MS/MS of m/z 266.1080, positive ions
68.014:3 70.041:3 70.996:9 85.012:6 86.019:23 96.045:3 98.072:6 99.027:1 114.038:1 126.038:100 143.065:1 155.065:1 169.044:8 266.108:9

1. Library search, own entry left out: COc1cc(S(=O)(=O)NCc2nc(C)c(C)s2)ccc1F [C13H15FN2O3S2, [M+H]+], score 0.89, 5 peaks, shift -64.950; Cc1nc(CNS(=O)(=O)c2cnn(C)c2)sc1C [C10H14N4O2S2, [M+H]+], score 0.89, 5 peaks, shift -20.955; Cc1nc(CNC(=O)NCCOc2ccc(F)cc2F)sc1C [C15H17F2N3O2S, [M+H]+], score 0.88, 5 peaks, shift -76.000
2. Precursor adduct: [M+H]+
3. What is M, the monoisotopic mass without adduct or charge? 265.0997
4. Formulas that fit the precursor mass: C8H16FN5O2S (-0.6 ppm), C11H21ClNO2P (+3.3 ppm), C11H15N5OS (+3.7 ppm), C10H17ClFN3O2 (+5.2 ppm), C8H13F2N5O3 (+7.8 ppm); 18 CHNOPSFCl formulas within 10 ppm
5. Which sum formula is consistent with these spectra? C11H15N5OS
6. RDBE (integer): 7
7. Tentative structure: CCn1nncc1C(=O)NCc1nc(C)c(C)s1
8. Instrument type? Bruker timsTOF Pro 2
9. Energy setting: stepped 20/40/60 eV
